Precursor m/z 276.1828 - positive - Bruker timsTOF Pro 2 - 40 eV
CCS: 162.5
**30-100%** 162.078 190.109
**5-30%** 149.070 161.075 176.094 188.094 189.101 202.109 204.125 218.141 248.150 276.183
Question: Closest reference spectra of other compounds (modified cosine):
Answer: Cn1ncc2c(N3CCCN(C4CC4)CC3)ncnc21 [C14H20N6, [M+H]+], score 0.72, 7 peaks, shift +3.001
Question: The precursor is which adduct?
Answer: [M+H]+
Question: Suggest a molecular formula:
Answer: C14H21N5O
Question: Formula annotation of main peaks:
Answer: 218.141 C11H16N5+, 204.125 C10H14N5+, 202.109 C10H12N5+, 190.109 C9H12N5+, 162.078 C7H8N5+
Question: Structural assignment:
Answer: CCn1c(-c2ccc[nH]2)nnc1N1CCCOC(C)C1
